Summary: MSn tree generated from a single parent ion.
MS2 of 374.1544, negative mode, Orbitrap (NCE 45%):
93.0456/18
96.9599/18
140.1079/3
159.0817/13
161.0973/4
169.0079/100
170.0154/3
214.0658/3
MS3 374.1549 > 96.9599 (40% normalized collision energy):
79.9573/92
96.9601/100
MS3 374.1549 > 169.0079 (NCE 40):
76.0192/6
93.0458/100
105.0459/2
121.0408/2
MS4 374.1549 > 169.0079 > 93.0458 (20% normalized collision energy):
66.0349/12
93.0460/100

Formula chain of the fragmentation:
C19H24N3O3S- -(C13H19NO)-> C6H5N2O2S- -(CO2S)-> C5H5N2-
adduct	[M-H]-
formula	C19H25N3O3S
smiles	CN(C)S(=O)(=O)c1ccc(NCC2(c3ccccc3)CCOCC2)nc1
